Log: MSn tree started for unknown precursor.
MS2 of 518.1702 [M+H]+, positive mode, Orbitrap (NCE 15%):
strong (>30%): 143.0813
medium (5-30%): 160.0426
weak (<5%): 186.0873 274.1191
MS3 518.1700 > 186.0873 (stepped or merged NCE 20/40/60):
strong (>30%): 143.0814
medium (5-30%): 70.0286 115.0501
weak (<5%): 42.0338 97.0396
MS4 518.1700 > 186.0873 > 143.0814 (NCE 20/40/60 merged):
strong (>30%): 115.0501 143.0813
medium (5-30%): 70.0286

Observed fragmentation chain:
C23H28N5O7S+ -(C16H16N2O4S)-> C7H12N3O3+ -(CHNO)-> C6H11N2O2+
{"formula": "C23H27N5O7S", "smiles": "CCN1CCN(C(=O)NC(C(=O)NC2C(=O)N3C2SC(C)(C)C3C(=O)O)c2ccccc2)C(=O)C1=O", "name": "piperacillin"}
